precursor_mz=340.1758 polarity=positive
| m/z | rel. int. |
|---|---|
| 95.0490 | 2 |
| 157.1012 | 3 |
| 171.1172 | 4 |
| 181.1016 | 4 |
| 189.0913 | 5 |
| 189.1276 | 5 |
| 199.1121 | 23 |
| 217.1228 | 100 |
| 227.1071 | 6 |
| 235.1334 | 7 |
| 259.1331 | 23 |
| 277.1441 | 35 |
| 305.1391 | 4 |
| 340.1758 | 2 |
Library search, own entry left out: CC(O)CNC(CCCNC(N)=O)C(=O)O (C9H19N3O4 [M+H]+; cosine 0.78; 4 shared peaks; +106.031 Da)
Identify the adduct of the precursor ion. [M+NH4]+
Monoisotopic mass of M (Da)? 322.1416
Neutral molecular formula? C17H22O6
Which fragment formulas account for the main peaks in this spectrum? 277.1441 C16H21O4+; 217.1228 C14H17O2+; 199.1121 C14H15O+
Can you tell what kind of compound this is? Prenol lipids / Terpene lactones
To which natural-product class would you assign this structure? Terpenoids; Sesquiterpenoids
Which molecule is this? Solstitialin A 13-acetate
Structural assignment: CC(=O)OCC1(O)C(=O)OC2C3C(=C)C(O)CC3C(=C)CCC21
From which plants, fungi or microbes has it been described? Centaurea solstitialis
Instrument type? Orbitrap ID-X
Energy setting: NCE 20
